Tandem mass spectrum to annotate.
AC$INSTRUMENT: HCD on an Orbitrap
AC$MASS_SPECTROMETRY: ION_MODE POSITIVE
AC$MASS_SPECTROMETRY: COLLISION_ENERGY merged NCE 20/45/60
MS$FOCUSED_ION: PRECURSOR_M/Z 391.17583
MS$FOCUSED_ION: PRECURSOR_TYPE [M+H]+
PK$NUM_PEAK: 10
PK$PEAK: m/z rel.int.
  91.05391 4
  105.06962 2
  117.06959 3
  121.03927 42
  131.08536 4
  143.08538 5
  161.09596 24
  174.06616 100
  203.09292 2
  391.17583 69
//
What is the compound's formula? C22H22N4O3
Functional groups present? amide; benzene ring; pyridine
Suggested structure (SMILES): O=C(N1CC(c2nc(-c3ccncc3)no2)C1)C1(c2ccccc2)CCOCC1
